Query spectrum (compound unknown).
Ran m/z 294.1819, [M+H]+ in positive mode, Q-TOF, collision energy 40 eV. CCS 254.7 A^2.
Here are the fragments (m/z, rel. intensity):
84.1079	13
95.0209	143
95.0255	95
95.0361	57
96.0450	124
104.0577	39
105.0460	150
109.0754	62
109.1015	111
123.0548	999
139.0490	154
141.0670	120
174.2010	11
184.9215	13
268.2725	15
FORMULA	C15H23N3O3
SMILES	CCn1cc(C(=O)NCC(C(=O)O)C2CCCCC2)cn1
